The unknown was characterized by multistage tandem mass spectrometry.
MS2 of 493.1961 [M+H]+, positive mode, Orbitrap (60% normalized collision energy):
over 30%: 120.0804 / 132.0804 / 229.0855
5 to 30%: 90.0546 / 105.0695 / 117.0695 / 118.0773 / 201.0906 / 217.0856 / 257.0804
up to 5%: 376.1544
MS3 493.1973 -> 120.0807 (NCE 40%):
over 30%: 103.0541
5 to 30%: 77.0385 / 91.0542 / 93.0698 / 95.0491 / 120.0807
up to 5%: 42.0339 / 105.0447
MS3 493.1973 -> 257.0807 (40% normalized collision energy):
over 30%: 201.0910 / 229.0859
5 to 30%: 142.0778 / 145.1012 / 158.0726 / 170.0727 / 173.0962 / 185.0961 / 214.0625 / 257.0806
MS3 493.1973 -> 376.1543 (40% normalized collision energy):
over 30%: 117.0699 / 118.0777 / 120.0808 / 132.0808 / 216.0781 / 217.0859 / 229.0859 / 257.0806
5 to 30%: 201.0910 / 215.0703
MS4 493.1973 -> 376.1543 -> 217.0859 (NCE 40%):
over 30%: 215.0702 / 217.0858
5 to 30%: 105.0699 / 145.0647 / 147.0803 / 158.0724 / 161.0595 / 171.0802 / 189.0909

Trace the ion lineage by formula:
C27H29N2O7+ -(C19H19NO7)-> C8H10N+
C27H29N2O7+ -(C12H16N2O3)-> C15H13O4+
C27H29N2O7+ -(C4H7NO3)-> C23H22NO4+ -(C10H9NO)-> C13H13O3+
formula: C27H28N2O7
name: EiM07-17368
smiles: Cc1cc(OCC(=O)NC(Cc2ccccc2)C(=O)NCCC(=O)O)c2c3c(c(=O)oc2c1)CCC3
